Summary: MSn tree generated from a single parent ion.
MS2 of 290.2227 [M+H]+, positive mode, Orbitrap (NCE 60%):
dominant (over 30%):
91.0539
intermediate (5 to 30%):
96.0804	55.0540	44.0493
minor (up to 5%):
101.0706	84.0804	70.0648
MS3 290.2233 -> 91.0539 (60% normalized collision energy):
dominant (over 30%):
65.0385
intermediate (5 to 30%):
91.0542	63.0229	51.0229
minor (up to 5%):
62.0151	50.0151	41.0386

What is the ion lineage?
C17H28N3O+ -(C10H21N3O)-> C7H7+
Composition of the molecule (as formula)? C17H27N3O. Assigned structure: c1ccccc1C(CC)NC1CCN(CC(=O)NC)CC1.
